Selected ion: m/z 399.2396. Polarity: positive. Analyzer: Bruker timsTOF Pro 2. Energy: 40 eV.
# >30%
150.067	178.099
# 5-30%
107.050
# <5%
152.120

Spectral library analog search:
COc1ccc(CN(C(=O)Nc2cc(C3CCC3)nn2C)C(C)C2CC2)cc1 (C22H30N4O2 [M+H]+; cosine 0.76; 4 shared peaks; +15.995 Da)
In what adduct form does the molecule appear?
[M+H]+
What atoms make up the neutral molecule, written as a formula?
C22H30N4O3
Fragment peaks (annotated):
178.099 C9H12N3O+, 150.067 C7H8N3O+, 107.050 C7H7O+
rdbe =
10
Inferred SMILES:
Cn1nc(C2CCC2)cc1NC(=O)N(Cc1cccc(O)c1)C1CCC(O)CC1
